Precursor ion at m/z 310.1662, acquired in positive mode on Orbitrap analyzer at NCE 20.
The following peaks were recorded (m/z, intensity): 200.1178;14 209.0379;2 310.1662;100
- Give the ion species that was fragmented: [M+H]+
- Which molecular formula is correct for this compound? C17H19N5O
- State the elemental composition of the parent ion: C17H20N5O+
- Resolved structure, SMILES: COc1cccc(CCNc2cc(-n3ccnc3C)ncn2)c1
